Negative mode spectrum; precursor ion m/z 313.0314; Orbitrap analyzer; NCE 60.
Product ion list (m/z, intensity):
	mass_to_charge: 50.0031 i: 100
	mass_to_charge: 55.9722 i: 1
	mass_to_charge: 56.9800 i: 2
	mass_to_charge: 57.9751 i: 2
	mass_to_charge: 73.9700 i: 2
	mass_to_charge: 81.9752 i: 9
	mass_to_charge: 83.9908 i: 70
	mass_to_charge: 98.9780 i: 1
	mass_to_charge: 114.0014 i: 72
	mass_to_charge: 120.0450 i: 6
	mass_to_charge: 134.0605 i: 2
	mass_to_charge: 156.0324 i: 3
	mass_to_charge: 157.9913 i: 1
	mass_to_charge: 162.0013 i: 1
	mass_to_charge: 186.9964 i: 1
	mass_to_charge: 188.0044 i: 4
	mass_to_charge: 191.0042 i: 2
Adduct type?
[M-H]-
Identify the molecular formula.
C12H14N2O4S2
Which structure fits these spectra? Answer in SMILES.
CCN(c1cccc(O)c1)S(=O)(=O)c1csnc1OC
